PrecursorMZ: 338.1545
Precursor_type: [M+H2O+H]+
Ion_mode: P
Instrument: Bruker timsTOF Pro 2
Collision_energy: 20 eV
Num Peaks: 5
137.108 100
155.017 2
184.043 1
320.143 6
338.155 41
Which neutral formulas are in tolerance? C16H21N3O2S (+3.8 ppm), C13H25N3O2S2 (-6.8 ppm), C9H22FN3O8 (-7.6 ppm); 43 CHNOPSFCl formulas within 10 ppm. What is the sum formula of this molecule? C16H21N3O2S. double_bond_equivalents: 8. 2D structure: Cc1cccc(S(=O)(=O)N2CC(C)(C)C2c2nccn2C)c1. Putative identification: 2-[3,3-dimethyl-1-(3-methylbenzenesulfonyl)azetidin-2-yl]-1-methyl-1H-imidazole.
